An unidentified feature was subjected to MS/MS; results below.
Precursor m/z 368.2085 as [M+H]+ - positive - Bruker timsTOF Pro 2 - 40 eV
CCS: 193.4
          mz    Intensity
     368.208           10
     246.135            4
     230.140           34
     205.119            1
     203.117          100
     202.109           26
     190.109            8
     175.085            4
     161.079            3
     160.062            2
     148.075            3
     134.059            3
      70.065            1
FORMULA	C20H25N5O2
NAME	1-(2,6-dimethylphenoxy)-3-[6-(pyrrolidin-1-yl)-9H-purin-9-yl]propan-2-ol
SMILES	Cc1cccc(C)c1OCC(O)Cn1cnc2c(N3CCCC3)ncnc21
